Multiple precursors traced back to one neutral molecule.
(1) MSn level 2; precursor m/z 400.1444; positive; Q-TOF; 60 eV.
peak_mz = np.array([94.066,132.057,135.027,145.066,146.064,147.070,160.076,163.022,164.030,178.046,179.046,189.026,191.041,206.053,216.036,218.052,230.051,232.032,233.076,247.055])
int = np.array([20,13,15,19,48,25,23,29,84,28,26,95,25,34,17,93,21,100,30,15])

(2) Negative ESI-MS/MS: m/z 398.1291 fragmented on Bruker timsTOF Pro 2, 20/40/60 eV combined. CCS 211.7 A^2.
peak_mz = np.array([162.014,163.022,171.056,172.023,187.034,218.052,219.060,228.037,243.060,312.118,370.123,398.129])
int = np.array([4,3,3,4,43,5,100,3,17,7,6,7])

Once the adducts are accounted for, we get 399.1371 from 400.1444 as [M+H]+, 399.1364 from 398.1291 as [M-H]-.
{"formula": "C19H21N5O3S", "fragments": "from the [M+H]+ precursor, 247.055 C12H11N2O2S+; 232.032 C9H6N5OS+; 230.051 C10H8N5S+; 218.052 C9H8N5S+; 216.036 C9H6N5S+", "smiles": "COc1ccc(C)cc1-c1csc(NC(=O)c2cn(CC3(C)COC3)nn2)n1"}
